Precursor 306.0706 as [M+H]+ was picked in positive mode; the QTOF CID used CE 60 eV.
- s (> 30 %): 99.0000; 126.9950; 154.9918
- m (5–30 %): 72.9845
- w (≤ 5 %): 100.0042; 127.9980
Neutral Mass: 305.0630
Formula: C13H14ClF2NO3
Smiles: N1(C(=O)c2cc(O)ccc2Cl)CCC(F)(F)C(CO)C1
